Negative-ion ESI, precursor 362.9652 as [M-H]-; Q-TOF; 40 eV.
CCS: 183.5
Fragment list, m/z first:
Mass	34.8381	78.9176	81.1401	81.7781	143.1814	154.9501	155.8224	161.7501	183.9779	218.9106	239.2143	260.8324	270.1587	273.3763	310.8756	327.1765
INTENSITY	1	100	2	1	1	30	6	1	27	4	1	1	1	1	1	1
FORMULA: C11H13BrN2O5S
FRAGMENTS: 218.9106 C6H4BrO2S-; 154.9501 C6H4Br-; 78.9176 Br-
RDBE: 6
SMILES: CNC(=O)CN(C)S(=O)(=O)c1ccc(C(=O)O)c(Br)c1
